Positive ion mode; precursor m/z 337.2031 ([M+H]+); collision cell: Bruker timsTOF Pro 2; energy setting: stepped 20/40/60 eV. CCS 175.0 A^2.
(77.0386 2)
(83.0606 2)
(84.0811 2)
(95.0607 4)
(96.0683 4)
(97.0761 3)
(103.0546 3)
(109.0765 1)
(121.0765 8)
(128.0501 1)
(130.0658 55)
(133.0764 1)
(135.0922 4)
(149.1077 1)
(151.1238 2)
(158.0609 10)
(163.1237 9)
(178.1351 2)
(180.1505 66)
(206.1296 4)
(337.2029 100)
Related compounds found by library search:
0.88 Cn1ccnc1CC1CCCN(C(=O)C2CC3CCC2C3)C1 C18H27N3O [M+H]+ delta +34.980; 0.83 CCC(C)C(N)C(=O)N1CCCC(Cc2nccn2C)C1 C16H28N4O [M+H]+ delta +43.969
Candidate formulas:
C20H24N4O (+2.4 ppm), C15H24F4N4 (+6.3 ppm), C14H29ClN4O3 (+8.9 ppm); 25 CHNOPSFCl formulas within 10 ppm
Molecular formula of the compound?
C20H24N4O
Assign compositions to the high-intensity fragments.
180.1505 C10H18N3+; 163.1237 C10H15N2+; 158.0609 C10H8NO+; 135.0922 C8H11N2+; 130.0658 C9H8N+; 121.0765 C7H9N2+; 96.0683 C5H8N2+; 95.0607 C5H7N2+
Neutral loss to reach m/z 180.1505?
C10H7NO
Which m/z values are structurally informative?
130.0658 = indolylmethyl (quinolinium)
Structure, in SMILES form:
Cn1ccnc1CC1CCCN(C(=O)Cc2c[nH]c3ccccc23)C1
